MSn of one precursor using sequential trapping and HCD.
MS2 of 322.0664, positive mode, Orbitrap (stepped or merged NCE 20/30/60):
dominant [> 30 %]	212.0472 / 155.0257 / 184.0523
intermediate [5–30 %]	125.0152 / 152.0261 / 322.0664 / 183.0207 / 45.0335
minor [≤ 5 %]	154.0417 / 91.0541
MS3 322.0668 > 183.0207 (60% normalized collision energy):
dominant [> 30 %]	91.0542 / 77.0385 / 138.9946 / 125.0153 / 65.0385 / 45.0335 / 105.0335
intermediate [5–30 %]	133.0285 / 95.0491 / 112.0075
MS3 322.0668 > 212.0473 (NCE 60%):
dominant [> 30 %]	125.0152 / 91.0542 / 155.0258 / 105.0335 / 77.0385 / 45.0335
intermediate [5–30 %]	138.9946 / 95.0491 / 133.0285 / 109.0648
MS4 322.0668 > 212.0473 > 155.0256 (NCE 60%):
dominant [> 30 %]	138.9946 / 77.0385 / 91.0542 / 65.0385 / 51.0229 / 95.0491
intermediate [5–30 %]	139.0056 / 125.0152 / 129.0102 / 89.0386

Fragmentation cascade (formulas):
C16H17ClNO2S+ -(C7H9NS)-> C9H8ClO2+
C16H17ClNO2S+ -(C6H6S)-> C10H11ClNO2+ -(C2H3NO)-> C8H8ClO+
ADDUCT: [M+H]+
FORMULA: C16H16ClNO2S
CLASS: Amino acids, peptides, and analogues
SMILES: COC(=O)C(c1ccccc1Cl)N1CCc2ccsc2C1
